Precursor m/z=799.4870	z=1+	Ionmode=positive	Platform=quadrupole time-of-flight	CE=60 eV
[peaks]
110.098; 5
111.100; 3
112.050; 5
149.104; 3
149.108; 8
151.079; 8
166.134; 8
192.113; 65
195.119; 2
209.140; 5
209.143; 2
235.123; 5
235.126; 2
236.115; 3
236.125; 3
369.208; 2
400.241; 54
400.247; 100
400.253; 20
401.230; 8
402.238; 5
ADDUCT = [2M+H]+
FORMULA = C20H29N7O2
GROUPS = urea; pyridine; pyrrolidine
SMILES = CN(C)c1ccc(CCNC(=O)N2CCC(C3CC3)C2c2n[nH]c(=O)n2C)cn1
